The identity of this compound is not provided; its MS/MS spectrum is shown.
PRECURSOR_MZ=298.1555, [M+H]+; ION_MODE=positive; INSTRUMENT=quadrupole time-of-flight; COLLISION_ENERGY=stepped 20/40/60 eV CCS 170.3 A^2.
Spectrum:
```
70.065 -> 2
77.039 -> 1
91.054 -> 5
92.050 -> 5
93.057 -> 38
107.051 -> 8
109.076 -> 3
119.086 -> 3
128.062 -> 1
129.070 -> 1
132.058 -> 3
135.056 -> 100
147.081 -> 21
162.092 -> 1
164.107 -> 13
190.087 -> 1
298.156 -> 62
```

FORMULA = C17H19N3O2
SMILES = c1(O)ccc(C2CCCN2C(=O)NCc2cccnc2)cc1
NAME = 2-(4-hydroxyphenyl)-N-[(pyridin-3-yl)methyl]pyrrolidine-1-carboxamide
